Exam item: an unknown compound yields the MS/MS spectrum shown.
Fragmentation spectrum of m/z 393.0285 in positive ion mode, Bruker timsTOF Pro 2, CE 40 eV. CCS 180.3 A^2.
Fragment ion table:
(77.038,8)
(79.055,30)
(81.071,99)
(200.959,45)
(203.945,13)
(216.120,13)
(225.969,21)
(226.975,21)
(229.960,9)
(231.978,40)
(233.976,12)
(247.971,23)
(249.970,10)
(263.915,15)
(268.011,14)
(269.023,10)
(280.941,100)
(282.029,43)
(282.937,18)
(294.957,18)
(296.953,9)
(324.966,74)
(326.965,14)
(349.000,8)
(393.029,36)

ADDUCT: [M+H]+
FORMULA: C14H18BrFN2O3S
SMILES: O=S(N)(=O)c1cc(F)c(N2CCOC3(CCCC3)C2)c(Br)c1
